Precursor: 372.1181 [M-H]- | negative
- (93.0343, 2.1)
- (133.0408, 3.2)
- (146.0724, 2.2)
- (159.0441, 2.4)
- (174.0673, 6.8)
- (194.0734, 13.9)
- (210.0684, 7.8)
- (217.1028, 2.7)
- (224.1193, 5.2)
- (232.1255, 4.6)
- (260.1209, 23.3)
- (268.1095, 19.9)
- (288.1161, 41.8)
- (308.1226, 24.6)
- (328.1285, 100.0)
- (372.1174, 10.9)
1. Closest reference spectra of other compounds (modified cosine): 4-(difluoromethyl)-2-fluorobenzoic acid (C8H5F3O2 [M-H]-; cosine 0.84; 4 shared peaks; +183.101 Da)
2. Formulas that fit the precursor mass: C12H24ClN3O8 (+0.5 ppm), C16H18F3N3O4 (+1.2 ppm), C10H22F2N7O2PS (-2.0 ppm), C16H21ClF5NO (+5.9 ppm); 103 CHNOPSFCl formulas within 10 ppm
3. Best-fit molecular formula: C16H18F3N3O4
4. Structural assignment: CCc1oc(C(=O)NC(c2c(C)nn(C)c2C)C(F)(F)F)cc1C(=O)O
5. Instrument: Bruker timsTOF Pro 2
6. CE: 20/40/60 eV combined
7. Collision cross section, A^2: 194.8
